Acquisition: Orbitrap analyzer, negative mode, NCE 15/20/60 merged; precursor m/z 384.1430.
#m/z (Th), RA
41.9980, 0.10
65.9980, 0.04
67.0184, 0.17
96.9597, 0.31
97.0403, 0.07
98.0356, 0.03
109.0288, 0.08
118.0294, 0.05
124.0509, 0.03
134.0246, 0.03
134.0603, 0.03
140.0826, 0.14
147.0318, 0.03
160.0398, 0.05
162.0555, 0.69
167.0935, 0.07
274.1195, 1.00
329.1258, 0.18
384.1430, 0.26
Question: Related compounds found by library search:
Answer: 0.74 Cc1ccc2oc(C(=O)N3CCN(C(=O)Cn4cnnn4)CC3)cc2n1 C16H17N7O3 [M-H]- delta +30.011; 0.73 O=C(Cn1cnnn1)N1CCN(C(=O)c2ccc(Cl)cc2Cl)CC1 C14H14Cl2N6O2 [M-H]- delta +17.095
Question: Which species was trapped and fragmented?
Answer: [M-H]-
Question: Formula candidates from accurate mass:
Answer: C19H22F3NO4 (+0.5 ppm), C17H19N7O4 (+1.1 ppm), C12H28ClN7OS2 (+4.5 ppm); 49 CHNOPSFCl formulas within 5 ppm
Question: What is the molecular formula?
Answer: C17H19N7O4
Question: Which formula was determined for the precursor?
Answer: C17H18N7O4-
Question: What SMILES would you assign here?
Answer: o1cccc1-c1nc(CC(=O)N2CCN(C(=O)Cn3cnnn3)CC2)c(C)o1
